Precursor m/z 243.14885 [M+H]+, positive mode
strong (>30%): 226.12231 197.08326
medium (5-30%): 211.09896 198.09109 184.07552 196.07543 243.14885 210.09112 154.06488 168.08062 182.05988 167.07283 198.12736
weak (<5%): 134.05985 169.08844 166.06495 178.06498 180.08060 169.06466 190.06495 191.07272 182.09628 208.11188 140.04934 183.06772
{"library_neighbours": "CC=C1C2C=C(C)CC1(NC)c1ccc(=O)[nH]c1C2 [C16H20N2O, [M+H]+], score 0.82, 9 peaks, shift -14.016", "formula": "C15H18N2O", "neutral_losses": "H3N (ammonia) to 226.12231", "rdbe": "8", "class": "Quinolones and derivatives", "np_class": "Alkaloids > Pseudoalkaloids > Terpenoid alkaloids", "groups": "primary amine, pyridine", "smiles": "CC=C1C2C=C(C)CC1(N)c1ccc(=O)[nH]c1C2", "name": "Huperzine A", "instrument": "Orbitrap ID-X, MSn scans merged into one pseudo-MS2", "collision_energy": "stepped or merged NCE 20/30/40/60"}
